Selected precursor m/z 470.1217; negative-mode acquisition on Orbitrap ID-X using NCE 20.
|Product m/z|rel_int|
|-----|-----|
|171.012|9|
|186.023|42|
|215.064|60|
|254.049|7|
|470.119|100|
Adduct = [M-H]-
Neutral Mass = 471.1286
Formula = C23H25N3O4S2
Groups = amide, methoxy, aniline nitrogen, sulfonamide, benzene ring
Smiles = COc1ccc(S(=O)(=O)NCCCC(=O)Nc2ccc(Sc3ccc(N)cc3)cc2)cc1
Name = BI-6C9
